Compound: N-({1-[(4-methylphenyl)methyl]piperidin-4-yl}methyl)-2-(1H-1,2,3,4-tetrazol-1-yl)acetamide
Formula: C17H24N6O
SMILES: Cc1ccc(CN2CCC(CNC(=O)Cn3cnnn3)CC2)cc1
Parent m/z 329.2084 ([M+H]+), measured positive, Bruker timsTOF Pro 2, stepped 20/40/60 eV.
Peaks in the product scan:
#m/z,INTENSITY,label
77.0387,101,C6H5+
79.0545,103,C6H7+
98.0967,68,C6H12N+
103.0544,71,C8H7+
105.0702,999,C8H9+
202.1597,85,C14H20N+
229.1706,37,C15H21N2+
301.2026,42,
329.2084,101,C17H25N6O+
